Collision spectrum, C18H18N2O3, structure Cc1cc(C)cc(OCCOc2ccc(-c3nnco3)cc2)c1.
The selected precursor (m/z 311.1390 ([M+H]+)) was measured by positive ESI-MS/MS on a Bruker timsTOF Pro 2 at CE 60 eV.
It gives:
[
65.039:9 [C5H5+]
77.039:46 [C6H5+]
79.055:38 [C6H7+]
90.035:8
91.055:42 [C7H7+]
92.027:14 [C6H4O+]
93.034:39 [C6H5O+]
103.055:26 [C8H7+]
105.071:46 [C8H9+]
115.055:9 [C9H7+]
116.063:11 [C9H8+]
119.050:10 [C8H7O+]
121.029:100
133.066:7 [C9H9O+]
134.049:15 [C7H6N2O+]
134.074:12 [C9H10O+]
]
Ion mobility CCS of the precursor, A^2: 180.3
